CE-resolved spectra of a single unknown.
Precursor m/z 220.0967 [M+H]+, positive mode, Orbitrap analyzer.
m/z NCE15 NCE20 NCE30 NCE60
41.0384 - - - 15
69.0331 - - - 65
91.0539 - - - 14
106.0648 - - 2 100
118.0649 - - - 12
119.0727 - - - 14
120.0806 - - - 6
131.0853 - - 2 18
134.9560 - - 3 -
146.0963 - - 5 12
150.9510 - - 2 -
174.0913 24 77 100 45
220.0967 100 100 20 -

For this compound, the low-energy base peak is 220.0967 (C12H14NO3+) and the high-energy base peak is 106.0648 (C7H8N+).
{"formula": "C12H13NO3", "smiles": "O=C(O)Cc1ccc(N2CCCC2=O)cc1"}
